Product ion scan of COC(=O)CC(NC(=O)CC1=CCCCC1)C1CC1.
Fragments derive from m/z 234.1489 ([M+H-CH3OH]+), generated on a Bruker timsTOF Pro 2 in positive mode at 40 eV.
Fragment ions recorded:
30-100%	95.050 95.086
5-30%	112.077
